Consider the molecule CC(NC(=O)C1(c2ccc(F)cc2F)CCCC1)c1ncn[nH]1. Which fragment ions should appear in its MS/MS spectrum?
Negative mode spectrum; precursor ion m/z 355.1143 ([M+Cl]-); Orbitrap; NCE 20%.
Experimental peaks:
<mz>319.1370 299.1307 204.0823 94.0406</mz>
<intensity>73 58 100 45</intensity>
